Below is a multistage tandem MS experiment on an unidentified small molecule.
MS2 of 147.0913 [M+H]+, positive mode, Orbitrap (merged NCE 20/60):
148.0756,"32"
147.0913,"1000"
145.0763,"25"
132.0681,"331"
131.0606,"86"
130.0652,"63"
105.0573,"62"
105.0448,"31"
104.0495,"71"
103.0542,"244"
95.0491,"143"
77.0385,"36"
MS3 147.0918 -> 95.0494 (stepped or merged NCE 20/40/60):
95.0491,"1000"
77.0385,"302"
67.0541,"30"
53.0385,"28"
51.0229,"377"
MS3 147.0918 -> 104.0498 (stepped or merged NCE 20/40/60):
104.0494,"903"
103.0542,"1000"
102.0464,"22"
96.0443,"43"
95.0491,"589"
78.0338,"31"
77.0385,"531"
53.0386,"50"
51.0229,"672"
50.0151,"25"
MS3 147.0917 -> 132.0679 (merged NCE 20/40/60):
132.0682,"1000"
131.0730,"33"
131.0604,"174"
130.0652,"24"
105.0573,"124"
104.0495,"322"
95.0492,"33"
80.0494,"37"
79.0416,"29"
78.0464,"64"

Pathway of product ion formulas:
C9H11N2+ -(C2H5N)-> C7H6N+
C9H11N2+ -(CH3)-> C8H8N2+
1. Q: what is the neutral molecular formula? C9H10N2
2. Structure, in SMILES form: Cc1cc2cc(N)ccc2[nH]1
3. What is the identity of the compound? 5-Amino-2-methylindole
